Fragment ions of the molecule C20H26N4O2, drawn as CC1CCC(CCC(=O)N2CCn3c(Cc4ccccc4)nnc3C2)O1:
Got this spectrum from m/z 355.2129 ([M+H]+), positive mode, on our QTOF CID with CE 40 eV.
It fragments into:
355.2134   7 "C20H27N4O2+"; 337.2037   19 "C20H25N4O+"; 241.1090   4 "C13H13N4O+"; 215.1299   100 "C12H15N4+"; 213.1143   6 "C12H13N4+"; 172.0877   25 "C10H10N3+"; 160.0873   3 "C9H10N3+"; 123.0813   5 "C8H11O+"; 95.0866   10 "C7H11+"; 91.0554   2 "C7H7+"; 85.0296   3 "C4H5O2+"; 81.0711   7 "C6H9+"
CCS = 183.6
